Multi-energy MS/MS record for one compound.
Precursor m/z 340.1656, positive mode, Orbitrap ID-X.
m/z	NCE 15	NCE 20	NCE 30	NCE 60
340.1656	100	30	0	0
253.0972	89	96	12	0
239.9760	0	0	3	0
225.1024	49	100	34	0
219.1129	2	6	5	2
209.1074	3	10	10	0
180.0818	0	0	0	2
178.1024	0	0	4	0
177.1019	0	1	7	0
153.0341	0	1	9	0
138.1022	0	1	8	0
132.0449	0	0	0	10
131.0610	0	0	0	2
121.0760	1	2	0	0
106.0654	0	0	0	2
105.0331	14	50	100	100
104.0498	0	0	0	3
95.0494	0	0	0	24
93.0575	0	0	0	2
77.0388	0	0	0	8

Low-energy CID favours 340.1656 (C19H22N3O3+), whereas high-energy CID favours 105.0331 (C7H5O+).
Question: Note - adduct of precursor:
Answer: [M+H]+
Question: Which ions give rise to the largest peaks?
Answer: 253.0972 C15H13N2O2+; 225.1024 C14H13N2O+; 132.0449 C8H6NO+; 105.0331 C7H5O+
Question: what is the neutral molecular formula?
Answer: C19H21N3O3
Question: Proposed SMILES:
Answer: c1cncc(CC(NC(=O)c2ccccc2)C(=O)NC2CCOC2)c1
